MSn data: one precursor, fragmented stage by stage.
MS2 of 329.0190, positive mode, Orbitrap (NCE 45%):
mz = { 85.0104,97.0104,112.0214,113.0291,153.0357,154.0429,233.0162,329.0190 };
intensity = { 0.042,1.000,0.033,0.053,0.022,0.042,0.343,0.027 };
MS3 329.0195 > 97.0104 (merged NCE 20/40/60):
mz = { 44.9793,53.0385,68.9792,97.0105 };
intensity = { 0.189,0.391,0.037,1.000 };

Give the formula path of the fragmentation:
C11H13N4O2S3+ -(C6H8N4O2S2)-> C5H5S+
Question: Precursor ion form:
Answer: [M+H]+
Question: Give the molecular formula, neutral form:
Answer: C11H12N4O2S3
Question: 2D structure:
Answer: Cc1nn2c(S(=O)(=O)NCc3cccs3)c(C)nc2s1
Question: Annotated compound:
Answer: 2,6-DIMETHYL-N-[(THIOPHEN-2-YL)METHYL]IMIDAZO[2,1-B][1,3,4]THIADIAZOLE-5-SULFONAMIDE
